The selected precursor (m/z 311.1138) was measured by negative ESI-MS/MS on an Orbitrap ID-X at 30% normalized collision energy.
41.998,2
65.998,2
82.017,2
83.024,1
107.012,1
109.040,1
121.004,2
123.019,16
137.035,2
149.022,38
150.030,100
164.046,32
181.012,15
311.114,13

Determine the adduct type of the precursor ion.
[M-H]-
What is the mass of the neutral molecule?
312.1222
Which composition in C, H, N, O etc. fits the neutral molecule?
C16H16N4O3
For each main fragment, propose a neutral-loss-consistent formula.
164.046 C7H6N3O2-, 150.030 C6H4N3O2-, 149.022 C6H3N3O2-
Is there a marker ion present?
41.998 = cyanate
Substructure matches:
amide; benzene ring; pyrimidine
Connectivity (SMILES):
c1cc(CC)ccc1NC(=O)Cn1cnc2onc(C)c2c1=O
Can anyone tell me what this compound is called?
N-(4-ETHYLPHENYL)-2-{3-METHYL-4-OXO-4H,5H-[1,2]OXAZOLO[5,4-D]PYRIMIDIN-5-YL}ACETAMIDE
